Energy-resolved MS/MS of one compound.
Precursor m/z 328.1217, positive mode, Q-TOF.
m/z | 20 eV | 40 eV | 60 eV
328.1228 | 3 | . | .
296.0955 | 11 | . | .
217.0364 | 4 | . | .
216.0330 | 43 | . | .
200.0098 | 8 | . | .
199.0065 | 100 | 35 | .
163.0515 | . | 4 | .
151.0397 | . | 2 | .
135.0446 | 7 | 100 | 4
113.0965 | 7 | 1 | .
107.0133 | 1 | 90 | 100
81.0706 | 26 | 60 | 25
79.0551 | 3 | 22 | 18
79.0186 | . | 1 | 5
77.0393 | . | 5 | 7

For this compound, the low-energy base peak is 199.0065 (C8H7O4S+) and the high-energy base peak is 107.0133 (C6H3O2+).
- Adduct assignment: [M+H]+
- Assigned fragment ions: 296.0955 C14H18NO4S+; 216.0330 C8H10NO4S+; 199.0065 C8H7O4S+; 135.0446 C8H7O2+; 107.0133 C6H3O2+; 81.0706 C6H9+; 79.0551 C6H7+
- What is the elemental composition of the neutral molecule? C15H21NO5S
- What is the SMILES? COC1CCC(NS(=O)(=O)c2cccc3c2OCCO3)CC1
